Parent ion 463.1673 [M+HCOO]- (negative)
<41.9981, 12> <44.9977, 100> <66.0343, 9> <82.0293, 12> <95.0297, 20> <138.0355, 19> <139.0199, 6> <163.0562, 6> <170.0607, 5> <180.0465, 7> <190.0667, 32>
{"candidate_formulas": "C17H33ClF2N2OS2 (0.0 ppm), C25H23FN2O3 (-0.4 ppm), C18H28F5O3P (-1.3 ppm), C27H27ClO2 (-2.1 ppm); 79 CHNOPSFCl formulas within 5 ppm", "formula": "C25H23FN2O3", "smiles": "O=C(NCc1ccc(-c2ccccc2)cc1)C1CC(O)CN1C(=O)c1ccc(F)cc1", "instrument": "Orbitrap ID-X", "collision_energy": "60% (normalized)"}
